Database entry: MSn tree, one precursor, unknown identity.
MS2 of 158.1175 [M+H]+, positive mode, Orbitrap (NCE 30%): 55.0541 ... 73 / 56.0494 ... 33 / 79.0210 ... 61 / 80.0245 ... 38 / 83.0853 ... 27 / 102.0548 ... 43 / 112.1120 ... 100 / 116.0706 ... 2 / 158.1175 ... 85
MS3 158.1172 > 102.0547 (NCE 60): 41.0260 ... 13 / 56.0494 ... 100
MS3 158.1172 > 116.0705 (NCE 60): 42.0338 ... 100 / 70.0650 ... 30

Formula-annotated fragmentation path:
C8H16NO2+ -(C4H8)-> C4H8NO2+
C8H16NO2+ -(C3H6)-> C5H10NO2+
{"formula": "C8H15NO2", "smiles": "CC1CCC(C)N1CC(=O)O"}
